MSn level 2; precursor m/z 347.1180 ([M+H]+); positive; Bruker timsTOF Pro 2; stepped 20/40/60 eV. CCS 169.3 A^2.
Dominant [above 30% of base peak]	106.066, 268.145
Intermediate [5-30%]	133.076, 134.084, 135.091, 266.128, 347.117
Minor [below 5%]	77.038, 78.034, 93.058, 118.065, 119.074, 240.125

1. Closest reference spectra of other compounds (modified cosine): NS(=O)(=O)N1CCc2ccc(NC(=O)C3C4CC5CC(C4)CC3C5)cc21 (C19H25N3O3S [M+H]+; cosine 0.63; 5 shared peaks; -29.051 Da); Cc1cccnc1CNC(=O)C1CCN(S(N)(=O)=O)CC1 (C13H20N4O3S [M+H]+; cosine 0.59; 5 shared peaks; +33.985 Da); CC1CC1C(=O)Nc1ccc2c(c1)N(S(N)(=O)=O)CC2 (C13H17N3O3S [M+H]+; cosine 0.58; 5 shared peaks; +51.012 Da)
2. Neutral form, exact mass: 346.1100
3. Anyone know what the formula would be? C16H18N4O3S
4. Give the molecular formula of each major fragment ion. 268.145 C16H18N3O+, 266.128 C16H16N3O+, 106.066 C7H8N+
5. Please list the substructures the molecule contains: amide, aniline nitrogen, sulfonamide, benzene ring, pyridine
6. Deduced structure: S(N)(=O)(=O)N1CCc2ccc(NC(=O)CCc3ccncc3)cc21
